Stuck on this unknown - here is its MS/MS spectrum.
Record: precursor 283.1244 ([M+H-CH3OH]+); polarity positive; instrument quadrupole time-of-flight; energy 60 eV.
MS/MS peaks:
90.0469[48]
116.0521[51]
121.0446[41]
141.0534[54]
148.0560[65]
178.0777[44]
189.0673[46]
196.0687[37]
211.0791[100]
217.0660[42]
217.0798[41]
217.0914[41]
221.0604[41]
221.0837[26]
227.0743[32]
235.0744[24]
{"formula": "C18H19FN2O2", "smiles": "COCc1ccccc1C(=O)Nc1ccc2c(c1F)CCNC2"}
